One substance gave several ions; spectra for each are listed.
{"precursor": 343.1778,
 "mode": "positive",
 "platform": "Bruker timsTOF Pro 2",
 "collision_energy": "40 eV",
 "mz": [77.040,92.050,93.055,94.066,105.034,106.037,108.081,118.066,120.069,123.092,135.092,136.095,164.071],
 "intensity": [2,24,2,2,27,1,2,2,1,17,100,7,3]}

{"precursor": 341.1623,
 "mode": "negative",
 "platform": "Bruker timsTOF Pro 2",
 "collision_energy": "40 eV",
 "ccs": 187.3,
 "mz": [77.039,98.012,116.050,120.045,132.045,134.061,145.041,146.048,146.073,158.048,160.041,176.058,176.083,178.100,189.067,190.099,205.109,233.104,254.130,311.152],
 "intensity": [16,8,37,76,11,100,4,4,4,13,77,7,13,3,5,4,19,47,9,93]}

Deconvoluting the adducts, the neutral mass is 342.1705 from 343.1778 as [M+H]+; 342.1696 from 341.1623 as [M-H]-.
FORMULA: C18H22N4O3
FRAGMENTS: from the [M-H]- precursor, 311.152 C17H19N4O2-; 233.104 C11H13N4O2-; 160.041 C9H6NO2-; 134.061 C8H8NO-; 120.045 C7H6NO-
SMILES: CN(C)c1ncccc1CNC(=O)C(CO)NC(=O)c1ccccc1
